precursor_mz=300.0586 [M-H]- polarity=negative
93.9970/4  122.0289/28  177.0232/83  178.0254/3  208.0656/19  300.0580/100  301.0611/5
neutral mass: 301.0652
formula: C12H16ClN3O2S
fragments: 208.0656 C10H11ClN3-, 177.0232 C9H6ClN2-, 122.0289 C3H8NO2S-, 93.9970 CH4NO2S-
smiles: CCS(=O)(=O)N(C)C(C)c1nc2cc(Cl)ccc2[nH]1
instrument: Bruker timsTOF Pro 2
collision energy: 20 eV
